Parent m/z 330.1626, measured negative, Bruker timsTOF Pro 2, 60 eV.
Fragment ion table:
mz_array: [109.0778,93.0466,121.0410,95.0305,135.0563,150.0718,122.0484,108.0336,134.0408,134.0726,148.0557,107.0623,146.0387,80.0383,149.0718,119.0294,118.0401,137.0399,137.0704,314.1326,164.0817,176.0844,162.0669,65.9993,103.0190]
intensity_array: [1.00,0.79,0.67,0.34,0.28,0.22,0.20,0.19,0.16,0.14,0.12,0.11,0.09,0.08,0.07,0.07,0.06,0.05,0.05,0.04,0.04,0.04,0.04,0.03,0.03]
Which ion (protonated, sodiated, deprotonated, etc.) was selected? [M-H]-. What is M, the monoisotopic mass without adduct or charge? 331.1696. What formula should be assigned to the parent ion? C18H21FN3O2-. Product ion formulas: 150.0718 C9H9FN-; 148.0557 C9H7FN-; 135.0563 C7H7N2O-; 134.0726 C7H8N3-; 134.0408 C8H5FN-; 122.0484 C6H6N2O-; 121.0410 C6H5N2O-; 95.0305 C6H4F-. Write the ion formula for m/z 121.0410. C6H5N2O-. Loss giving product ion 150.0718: C9H12N2O2. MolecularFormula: C18H22FN3O2. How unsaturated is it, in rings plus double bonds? 9. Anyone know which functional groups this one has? amide, benzene ring, morpholine, pyrazole, aryl fluoride. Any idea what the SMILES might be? CC1CN(C(=O)c2cn[nH]c2C(C)C)CC(c2ccc(F)cc2)O1. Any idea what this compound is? 2-(4-fluorophenyl)-6-methyl-4-[5-(propan-2-yl)-1H-pyrazole-4-carbonyl]morpholine.
